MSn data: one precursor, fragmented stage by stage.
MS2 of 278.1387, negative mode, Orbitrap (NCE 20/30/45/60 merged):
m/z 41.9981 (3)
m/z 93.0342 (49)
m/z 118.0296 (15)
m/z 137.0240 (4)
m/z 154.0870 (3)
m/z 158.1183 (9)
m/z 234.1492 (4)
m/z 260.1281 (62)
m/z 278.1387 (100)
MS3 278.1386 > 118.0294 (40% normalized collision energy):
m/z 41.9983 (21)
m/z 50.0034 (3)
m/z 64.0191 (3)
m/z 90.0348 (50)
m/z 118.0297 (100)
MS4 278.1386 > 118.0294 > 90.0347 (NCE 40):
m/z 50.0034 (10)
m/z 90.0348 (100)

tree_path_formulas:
C15H20NO4- -(C8H16O3)-> C7H4NO- -(CO)-> C6H4N-
Question: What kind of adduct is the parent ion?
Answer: [M-H]-
Question: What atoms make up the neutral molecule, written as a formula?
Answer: C15H21NO4
Question: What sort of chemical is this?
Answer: Benzene and substituted derivatives / Benzoic acids and derivatives
Question: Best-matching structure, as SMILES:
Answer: O=C(O)CCCCCCCNC(=O)c1ccccc1O
Question: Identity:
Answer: Salcaprozic acid
